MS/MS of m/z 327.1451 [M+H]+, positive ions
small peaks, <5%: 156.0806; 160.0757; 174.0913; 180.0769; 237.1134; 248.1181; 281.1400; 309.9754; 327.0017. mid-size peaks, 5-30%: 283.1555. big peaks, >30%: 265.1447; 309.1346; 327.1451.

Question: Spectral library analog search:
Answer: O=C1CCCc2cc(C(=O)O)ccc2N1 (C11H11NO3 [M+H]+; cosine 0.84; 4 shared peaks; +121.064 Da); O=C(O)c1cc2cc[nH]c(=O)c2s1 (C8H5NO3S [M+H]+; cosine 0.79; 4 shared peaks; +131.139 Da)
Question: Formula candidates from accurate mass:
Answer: C17H18N4O3 (-0.2 ppm), C16H26Cl2F2 (-0.4 ppm), C17H26O2S2 (+1.2 ppm), C12H18F4N4O2 (+3.8 ppm); 23 CHNOPSFCl formulas within 5 ppm
Question: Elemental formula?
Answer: C17H18N4O3
Question: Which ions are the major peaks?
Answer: 309.1346 C17H17N4O2+, 283.1555 C16H19N4O+, 265.1447 C16H17N4+
Question: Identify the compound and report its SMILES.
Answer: Cc1cc(C(=O)O)nc(N2CCCC(C(=O)c3ccccn3)C2)n1
Question: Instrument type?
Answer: Orbitrap ID-X
Question: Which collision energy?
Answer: NCE 20%
